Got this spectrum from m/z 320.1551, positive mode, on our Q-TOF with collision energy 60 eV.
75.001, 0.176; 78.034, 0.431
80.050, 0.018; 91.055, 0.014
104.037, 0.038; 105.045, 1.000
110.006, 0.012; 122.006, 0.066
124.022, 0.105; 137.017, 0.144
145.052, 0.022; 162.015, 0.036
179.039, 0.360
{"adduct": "[M+H]+", "candidate_formulas": "C10H16F3N9 (-0.8 ppm), C15H21N5OS (+3.6 ppm), C14H23ClFN3O2 (+4.8 ppm); 31 CHNOPSFCl formulas within 10 ppm", "formula": "C15H21N5OS", "smiles": "CCC(CC)(CC)NC(=O)Nc1nnc(-c2ccccn2)s1"}
